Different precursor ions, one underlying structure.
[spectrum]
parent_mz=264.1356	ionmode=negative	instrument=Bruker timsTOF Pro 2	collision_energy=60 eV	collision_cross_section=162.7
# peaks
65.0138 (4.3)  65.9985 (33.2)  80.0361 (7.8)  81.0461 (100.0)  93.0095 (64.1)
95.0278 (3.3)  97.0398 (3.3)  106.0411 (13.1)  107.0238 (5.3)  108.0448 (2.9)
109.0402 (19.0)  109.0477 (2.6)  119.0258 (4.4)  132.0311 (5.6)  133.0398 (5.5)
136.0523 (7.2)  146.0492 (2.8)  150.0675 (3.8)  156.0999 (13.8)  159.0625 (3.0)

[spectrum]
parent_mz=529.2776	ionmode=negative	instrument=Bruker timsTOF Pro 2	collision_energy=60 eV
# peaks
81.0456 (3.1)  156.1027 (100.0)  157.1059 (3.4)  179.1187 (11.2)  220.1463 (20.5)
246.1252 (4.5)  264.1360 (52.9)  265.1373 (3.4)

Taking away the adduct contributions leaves 265.1429 from 264.1356 as [M-H]-, 265.1424 from 529.2776 as [2M-H]-.
{"formula": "C13H19N3O3", "fragments": "from the [M-H]- precursor, 156.0999 C8H14NO2-; 109.0402 C5H5N2O-; 106.0411 C5H4N3-; 93.0095 C4HN2O-; 81.0461 C4H5N2-", "smiles": "Cc1[nH]ncc1C(=O)N1CCCC(CCC(=O)O)C1", "name": "3-[1-(5-methyl-1H-pyrazole-4-carbonyl)piperidin-3-yl]propanoic acid"}
